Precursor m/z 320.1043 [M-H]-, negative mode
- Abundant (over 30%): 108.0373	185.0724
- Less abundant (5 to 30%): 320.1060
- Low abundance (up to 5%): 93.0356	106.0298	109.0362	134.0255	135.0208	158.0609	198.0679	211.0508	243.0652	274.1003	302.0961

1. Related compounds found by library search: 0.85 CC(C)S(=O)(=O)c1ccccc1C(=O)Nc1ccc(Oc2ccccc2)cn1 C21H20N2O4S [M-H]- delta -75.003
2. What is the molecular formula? C18H15N3O3
3. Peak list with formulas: 185.0724 C11H9N2O-
4. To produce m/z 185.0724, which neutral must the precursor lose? C7H5NO2
5. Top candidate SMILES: Cc1ccc(C(=O)Nc2ccc(Oc3ccccc3)nc2)c(=O)[nH]1
6. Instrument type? Bruker timsTOF Pro 2
7. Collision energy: 40 eV
8. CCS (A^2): 265.5
